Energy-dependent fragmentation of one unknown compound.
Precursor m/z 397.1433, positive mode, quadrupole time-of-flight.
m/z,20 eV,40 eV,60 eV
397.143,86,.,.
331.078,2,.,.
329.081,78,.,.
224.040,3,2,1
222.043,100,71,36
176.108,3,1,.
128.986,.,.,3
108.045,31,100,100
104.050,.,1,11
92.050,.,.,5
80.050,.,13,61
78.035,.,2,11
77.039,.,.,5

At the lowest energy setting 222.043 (C10H9ClN3O+) is the base peak; at the highest, 108.045 (C6H6NO+) is.
- Ion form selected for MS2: [M+H]+
- Write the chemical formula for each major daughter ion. 329.081 C16H14ClN4O2+, 222.043 C10H9ClN3O+, 108.045 C6H6NO+, 104.050 C7H6N+, 80.050 C5H6N+, 78.035 C5H4N+
- What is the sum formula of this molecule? C21H21ClN4O2
- Give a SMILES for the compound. O=c1c(Cl)c(NCc2cccnc2OC2CCCC2)cnn1-c1ccccc1
